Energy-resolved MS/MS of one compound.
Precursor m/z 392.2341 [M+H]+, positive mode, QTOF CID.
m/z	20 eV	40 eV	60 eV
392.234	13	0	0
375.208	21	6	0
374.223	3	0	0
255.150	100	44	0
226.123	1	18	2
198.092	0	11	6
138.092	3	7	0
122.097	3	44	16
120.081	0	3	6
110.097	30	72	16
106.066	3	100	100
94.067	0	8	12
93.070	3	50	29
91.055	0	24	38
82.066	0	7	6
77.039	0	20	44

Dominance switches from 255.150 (C16H19N2O+) to 106.066 (C7H8N+) across the collision energy range.
{"fragments": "375.208 C24H27N2O2+; 255.150 C16H19N2O+; 226.123 C15H16NO+; 198.092 C13H12NO+; 122.097 C8H12N+; 110.097 C7H12N+; 106.066 C7H8N+; 94.067 C6H8N+", "formula": "C24H29N3O2", "name": "2-amino-N-(4-{[ethyl(phenyl)carbamoyl]methyl}phenyl)spiro[3.3]heptane-2-carboxamide", "smiles": "CCN(C(=O)Cc1ccc(NC(=O)C2(N)CC3(CCC3)C2)cc1)c1ccccc1"}
